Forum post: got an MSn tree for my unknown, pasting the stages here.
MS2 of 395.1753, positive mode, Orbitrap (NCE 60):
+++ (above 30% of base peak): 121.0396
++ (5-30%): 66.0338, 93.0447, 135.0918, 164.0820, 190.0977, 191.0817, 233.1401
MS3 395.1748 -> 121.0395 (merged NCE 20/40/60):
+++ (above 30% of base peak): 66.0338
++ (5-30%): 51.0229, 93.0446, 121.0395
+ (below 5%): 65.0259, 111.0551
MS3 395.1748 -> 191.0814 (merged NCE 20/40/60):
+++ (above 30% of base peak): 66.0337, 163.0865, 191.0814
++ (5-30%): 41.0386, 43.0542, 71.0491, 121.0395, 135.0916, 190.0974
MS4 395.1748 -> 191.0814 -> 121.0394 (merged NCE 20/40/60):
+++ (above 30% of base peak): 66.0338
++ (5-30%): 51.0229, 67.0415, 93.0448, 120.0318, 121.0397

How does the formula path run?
C18H27N4O4S+ -(C12H22N2O3S)-> C6H5N2O+
C18H27N4O4S+ -(C8H16N2O2S)-> C10H11N2O2+ -(C4H6O)-> C6H5N2O+
{"adduct": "[M+H]+", "formula": "C18H26N4O4S", "smiles": "CC(C)C(=O)Nc1cc(C(=O)N2CCN(C3CCS(=O)(=O)C3)CC2)ccn1"}
